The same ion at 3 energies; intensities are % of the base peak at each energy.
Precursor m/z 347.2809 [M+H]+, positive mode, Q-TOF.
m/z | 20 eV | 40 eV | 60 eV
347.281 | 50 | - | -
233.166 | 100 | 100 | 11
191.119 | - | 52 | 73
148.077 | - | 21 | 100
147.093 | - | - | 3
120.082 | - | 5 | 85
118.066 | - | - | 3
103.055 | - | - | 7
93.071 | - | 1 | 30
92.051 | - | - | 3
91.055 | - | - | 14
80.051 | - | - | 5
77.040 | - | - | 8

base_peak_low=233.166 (C14H21N2O+); base_peak_high=148.077 (C9H10NO+)
fragments	233.166 C14H21N2O+; 191.119 C11H15N2O+; 148.077 C9H10NO+; 120.082 C8H10N+; 91.055 C7H7+
formula	C20H34N4O
name	6-ethyl-N-[2-(4-ethylpiperazin-1-yl)ethyl]-2-methyl-N-propylpyridine-3-carboxamide
smiles	CCCN(CCN1CCN(CC)CC1)C(=O)c1ccc(CC)nc1C
